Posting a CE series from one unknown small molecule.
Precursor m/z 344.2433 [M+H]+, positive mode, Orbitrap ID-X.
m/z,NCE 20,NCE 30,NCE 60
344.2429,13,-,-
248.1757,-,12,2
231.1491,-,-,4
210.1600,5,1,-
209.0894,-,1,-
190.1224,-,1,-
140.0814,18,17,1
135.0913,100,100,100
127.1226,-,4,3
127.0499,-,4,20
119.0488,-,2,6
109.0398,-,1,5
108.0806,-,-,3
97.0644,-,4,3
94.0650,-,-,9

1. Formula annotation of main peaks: 248.1757 C14H22N3O+, 140.0814 C6H10N3O+, 135.0913 C8H11N2+
2. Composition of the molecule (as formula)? C19H29N5O
3. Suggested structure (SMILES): CCC(CC)n1nc(C)cc1C(=O)N(C)C1CCCc2c1cnn2C
